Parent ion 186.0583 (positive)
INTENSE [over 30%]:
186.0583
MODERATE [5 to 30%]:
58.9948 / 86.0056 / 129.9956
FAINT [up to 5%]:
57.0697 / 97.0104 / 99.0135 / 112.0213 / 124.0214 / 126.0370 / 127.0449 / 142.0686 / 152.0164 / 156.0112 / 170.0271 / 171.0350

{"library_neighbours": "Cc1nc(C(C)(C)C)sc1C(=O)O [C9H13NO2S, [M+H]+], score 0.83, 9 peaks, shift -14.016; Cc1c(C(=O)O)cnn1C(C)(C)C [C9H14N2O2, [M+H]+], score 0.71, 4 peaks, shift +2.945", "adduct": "[M+H]+", "candidate_formulas": "C8H11NO2S (-0.1 ppm), C6H5F2N5 (-1.5 ppm)", "formula": "C8H11NO2S", "fragments": "171.0350 C7H9NO2S+; 152.0164 C7H6NOS+; 129.9956 C4H4NO2S+; 86.0056 C3H4NS+; 57.0697 C4H9+", "smiles": "CC(C)(C)c1ncsc1C(=O)O", "instrument": "Orbitrap ID-X", "collision_energy": "stepped or merged NCE 20/45/60"}
